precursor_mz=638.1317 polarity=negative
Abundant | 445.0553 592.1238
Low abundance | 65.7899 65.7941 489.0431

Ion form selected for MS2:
[M+HCOO]-
Write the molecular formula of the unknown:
C34H27NO5S2
Annotated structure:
COc1ccc(C(=O)c2ccccc2-c2ccc3c(c2)S(=O)(=O)Cc2cc(C(=O)NCc4ccc(C)cc4)sc2-3)cc1
Instrument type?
Orbitrap ID-X
CE:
20% (normalized)
